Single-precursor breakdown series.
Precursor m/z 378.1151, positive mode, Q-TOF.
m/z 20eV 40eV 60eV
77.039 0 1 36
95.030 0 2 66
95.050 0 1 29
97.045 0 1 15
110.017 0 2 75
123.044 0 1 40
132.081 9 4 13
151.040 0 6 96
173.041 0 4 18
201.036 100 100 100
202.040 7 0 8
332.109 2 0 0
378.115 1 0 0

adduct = [M+H]+
formula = C19H17F2NO5
smiles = c1cccc2c1CC(NC(=O)c1ccc(OC)c(OC(F)F)c1)(C(=O)O)C2
